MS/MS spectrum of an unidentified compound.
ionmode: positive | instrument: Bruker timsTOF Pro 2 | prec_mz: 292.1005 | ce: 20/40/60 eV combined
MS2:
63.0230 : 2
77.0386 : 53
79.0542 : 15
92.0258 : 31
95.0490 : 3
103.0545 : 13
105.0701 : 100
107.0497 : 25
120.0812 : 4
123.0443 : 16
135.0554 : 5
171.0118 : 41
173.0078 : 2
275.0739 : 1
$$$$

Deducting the [M+H]+ adduct from the precursor gives 292.1005 - 1.0073 = 291.0932 Da.
At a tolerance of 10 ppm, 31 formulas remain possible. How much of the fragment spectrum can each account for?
C13H11F2N5O +0.2 ppm, 100%
C15H17NO3S +1.1 ppm, 99%
C8H17N7OS2 -1.3 ppm, 100%
C10H12F3N5O2 -3.7 ppm, 100%
Fragments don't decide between C15H17NO3S and C13H11F2N5O here. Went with C15H17NO3S (+1.1 ppm, RDBE 8).
Subformula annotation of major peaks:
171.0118 C7H7O3S+, loss of C8H11N
107.0497 C7H7O+, loss of C8H11NO2S
105.0701 C8H9+, loss of C7H9NO3S
103.0545 C8H7+, loss of C7H11NO3S
92.0258 C6H4O+, loss of C9H14NO2S
79.0542 C6H7+, loss of C9H11NO3S
77.0386 C6H5+, loss of C9H13NO3S; phenyl
The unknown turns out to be 4-methoxy-N-(2-phenylethyl)benzene-1-sulfonamide; its formula is C15H17NO3S and its SMILES is COc1ccc(S(=O)(=O)NCCc2ccccc2)cc1.
